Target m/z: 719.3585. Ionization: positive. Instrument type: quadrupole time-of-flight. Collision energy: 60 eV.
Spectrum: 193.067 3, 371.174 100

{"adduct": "[2M+Na]+", "formula": "C22H24N2O2", "rdbe": "12", "smiles": "CC(=O)NCC1CCN(C(=O)c2ccc3c(c2)Cc2ccccc2-3)CC1"}
